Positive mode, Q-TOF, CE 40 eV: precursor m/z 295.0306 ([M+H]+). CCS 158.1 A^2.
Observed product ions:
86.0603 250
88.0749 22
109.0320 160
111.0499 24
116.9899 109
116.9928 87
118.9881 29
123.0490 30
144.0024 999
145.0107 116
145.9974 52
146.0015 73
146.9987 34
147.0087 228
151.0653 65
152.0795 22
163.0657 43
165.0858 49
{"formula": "C10H12ClFN2O3S", "smiles": "O=S(=O)(Nc1ccc(F)c(Cl)c1)N1CCOCC1", "name": "N-(3-chloro-4-fluorophenyl)morpholine-4-sulfonamide"}
